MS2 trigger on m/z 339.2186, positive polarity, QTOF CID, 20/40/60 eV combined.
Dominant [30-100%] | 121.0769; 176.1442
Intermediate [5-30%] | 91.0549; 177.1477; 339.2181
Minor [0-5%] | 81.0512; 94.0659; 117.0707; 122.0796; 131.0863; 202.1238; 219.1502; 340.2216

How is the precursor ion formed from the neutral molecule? [M+H]+. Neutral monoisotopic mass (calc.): 338.2107. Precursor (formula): C20H27N4O+. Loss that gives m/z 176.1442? C8H9N3O. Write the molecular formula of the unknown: C20H26N4O. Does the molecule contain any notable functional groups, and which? urea, benzene ring, piperidine, pyrazole. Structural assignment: C1(NC(=O)N2CCC(Cc3ccccc3)CC2)CCc2cn[nH]c2C1.
